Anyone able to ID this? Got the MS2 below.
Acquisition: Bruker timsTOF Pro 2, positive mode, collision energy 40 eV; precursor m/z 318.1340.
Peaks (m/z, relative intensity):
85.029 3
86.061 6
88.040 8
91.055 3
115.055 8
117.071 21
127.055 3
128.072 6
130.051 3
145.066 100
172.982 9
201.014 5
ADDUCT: [M+H]+
PRECURSOR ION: C17H20NO5+
FRAGMENTS: 145.066 C10H9O+, 130.051 C5H8NO3+, 128.072 C6H10NO2+, 117.071 C9H9+, 115.055 C9H7+, 88.040 C3H6NO2+, 86.061 C4H8NO+, 85.029 C4H5O2+
FORMULA: C17H19NO5
GROUPS: carboxylic acid, amide, benzene ring, morpholine, furan
NAME: 2-{4-[2-(1-benzofuran-2-yl)propanoyl]morpholin-2-yl}acetic acid
SMILES: CC(C(=O)N1CCOC(CC(=O)O)C1)c1cc2ccccc2o1
